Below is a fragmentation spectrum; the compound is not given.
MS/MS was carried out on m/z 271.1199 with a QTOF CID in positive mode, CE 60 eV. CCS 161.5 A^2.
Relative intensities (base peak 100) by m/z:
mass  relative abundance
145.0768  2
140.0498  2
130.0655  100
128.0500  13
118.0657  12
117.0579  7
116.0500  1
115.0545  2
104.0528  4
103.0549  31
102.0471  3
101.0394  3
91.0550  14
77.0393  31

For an [M+H]+ ion, the uncharged species has mass 271.1199 - 1.0073 = 270.1126 Da.
Formula: C14H14N4O2, +3.5 ppm, RDBE 10 (one of 23 candidates at 10 ppm).
Key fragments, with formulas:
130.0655 C9H8N+, loss of C5H7N3O2; indolylmethyl (quinolinium)
128.0500 C9H6N+, loss of C5H9N3O2
118.0657 C8H8N+, loss of C6H7N3O2
117.0579 C8H7N+, loss of C6H8N3O2
101.0394 C8H5+, loss of C6H10N4O2
77.0393 C6H5+, loss of C8H10N4O2; phenyl
Parts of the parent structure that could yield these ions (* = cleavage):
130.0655 *Cc1c[nH]c2ccccc12
128.0500 *Cc1c[nH]c2ccccc12
118.0657 *c1c[nH]c2ccccc12
117.0579 *c1c[nH]c2ccccc12
It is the C14H14N4O2 compound drawn as CNC(=O)Cc1noc(Cc2c[nH]c3ccccc23)n1.
